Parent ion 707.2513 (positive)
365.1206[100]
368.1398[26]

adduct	[2M+Na]+
formula	C15H17F3N4O2
instrument	Bruker timsTOF Pro 2
collision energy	stepped 20/40/60 eV
ccs	252.1
